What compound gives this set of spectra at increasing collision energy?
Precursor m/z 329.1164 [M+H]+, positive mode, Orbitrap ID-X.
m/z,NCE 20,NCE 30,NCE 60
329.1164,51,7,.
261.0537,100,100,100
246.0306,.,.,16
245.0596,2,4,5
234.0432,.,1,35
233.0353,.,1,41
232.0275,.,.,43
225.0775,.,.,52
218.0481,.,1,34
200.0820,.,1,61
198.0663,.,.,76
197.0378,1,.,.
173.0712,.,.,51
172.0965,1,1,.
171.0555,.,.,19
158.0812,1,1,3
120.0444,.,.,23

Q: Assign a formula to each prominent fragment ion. 261.0537 C12H10ClN4O+; 246.0306 C11H7ClN4O+; 234.0432 C11H9ClN3O+; 233.0353 C11H8ClN3O+; 232.0275 C11H7ClN3O+; 225.0775 C12H9N4O+; 218.0481 C11H9ClN3+; 200.0820 C11H10N3O+
Anyone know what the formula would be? C17H17ClN4O
Tentative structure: CN1C(=O)c2ccccc2N(C2CCCC2)c2nc(Cl)ncc21
Which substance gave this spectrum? 2-chloro-11-cyclopentyl-5-methyl-5H-benzo[e]pyrimido[5,4-b][1,4]diazepin-6(11H)-one
